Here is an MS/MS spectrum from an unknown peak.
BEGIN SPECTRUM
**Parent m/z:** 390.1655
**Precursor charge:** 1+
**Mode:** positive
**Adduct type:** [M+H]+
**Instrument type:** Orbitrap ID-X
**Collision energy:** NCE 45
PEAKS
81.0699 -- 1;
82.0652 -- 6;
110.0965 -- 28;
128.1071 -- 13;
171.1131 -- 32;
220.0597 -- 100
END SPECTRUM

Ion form [M+H]+; neutral M computed as 390.1655 - 1.0073 = 389.1582.
formula_candidates=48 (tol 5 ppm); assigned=C20H24FN3O2S; error=+2.3 ppm; rdbe=10
Taking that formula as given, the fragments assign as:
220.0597 C12H11FNS+, loss of C8H14N2O2
171.1131 C8H15N2O2+, loss of C12H10FNS
128.1071 C7H14NO+, loss of C13H11FN2OS
110.0965 C7H12N+, loss of C13H13FN2O2S
82.0652 C5H8N+, loss of C15H17FN2O2S
Rough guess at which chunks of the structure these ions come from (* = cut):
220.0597 *C(C)(C)c1csc(-c2ccc(F)cc2)n1
171.1131 *NC(=O)OC1CN2CCC1CC2
128.1071 *OC1CN2CCC1CC2
110.0965 *C1CN2CCC1CC2
The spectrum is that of Ibiglustat, C20H24FN3O2S, SMILES CC(C)(NC(=O)OC1CN2CCC1CC2)c1csc(-c2ccc(F)cc2)n1.
